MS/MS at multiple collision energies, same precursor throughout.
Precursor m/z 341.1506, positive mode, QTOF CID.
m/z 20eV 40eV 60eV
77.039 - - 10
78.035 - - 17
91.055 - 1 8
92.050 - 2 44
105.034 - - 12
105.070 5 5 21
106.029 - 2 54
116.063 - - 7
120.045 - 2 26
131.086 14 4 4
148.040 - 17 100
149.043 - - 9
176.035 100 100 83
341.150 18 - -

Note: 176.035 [C9H6NO3+] is the top peak at low CE, replaced by 148.040 [C8H6NO2+] once the energy is high.
1. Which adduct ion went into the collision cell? [M+H]+
2. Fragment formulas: 176.035 C9H6NO3+; 148.040 C8H6NO2+; 131.086 C10H11+; 120.045 C7H6NO+; 106.029 C6H4NO+; 105.070 C8H9+; 105.034 C7H5O+; 92.050 C6H6N+
3. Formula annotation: C19H20N2O4
4. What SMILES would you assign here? C(O)C(Cc1ccccc1C)NC(=O)c1ccc2c(c1)OCC(=O)N2
